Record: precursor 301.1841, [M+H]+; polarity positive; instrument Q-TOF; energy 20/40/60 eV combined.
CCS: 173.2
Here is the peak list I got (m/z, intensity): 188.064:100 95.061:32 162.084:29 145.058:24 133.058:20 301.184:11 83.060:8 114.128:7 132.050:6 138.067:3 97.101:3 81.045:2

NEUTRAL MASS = 300.1762
PRECURSOR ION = C14H23F2N4O+
FRAGMENTS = 188.064 C7H8F2N3O+, 162.084 C6H10F2N3+, 145.058 C6H7F2N2+, 133.058 C5H7F2N2+, 95.061 C5H7N2+
FORMULA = C14H22F2N4O
RDBE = 5
GROUPS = urea, imidazole
SMILES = CC1(CNC(=O)NCCc2nccn2C(F)F)CCCC1
